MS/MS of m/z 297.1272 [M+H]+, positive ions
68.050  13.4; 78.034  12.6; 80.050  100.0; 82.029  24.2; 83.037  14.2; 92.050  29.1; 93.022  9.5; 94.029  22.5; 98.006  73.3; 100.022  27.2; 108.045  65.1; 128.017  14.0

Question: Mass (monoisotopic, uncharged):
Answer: 296.1195
Question: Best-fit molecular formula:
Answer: C14H20N2O3S
Question: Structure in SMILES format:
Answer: CC(C)C1(CNC(=O)c2ncccc2S(C)(=O)=O)CC1
Question: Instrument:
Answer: Bruker timsTOF Pro 2
Question: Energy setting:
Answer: 60 eV
Question: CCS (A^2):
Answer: 168.0
